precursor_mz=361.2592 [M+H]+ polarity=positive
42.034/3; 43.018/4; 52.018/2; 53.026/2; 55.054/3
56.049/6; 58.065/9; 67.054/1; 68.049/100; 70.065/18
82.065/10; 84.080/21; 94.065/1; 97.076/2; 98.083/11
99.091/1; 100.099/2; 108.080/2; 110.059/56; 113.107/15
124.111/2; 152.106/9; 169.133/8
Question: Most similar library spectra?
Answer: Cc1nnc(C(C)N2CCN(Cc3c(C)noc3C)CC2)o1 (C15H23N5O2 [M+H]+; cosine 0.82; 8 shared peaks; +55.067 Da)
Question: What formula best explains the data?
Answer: C20H32N4O2
Question: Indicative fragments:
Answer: 84.080 = tetrahydropyridinium (piperidine type)
Question: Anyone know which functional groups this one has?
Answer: tertiary amine; piperidine; piperazine; alkyne
Question: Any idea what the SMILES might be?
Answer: C1(OCC#CCN2CCN(C)CC2)CCN(Cc2c(C)noc2C)CC1
Question: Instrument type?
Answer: Orbitrap ID-X
Question: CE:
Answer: 60% (normalized)
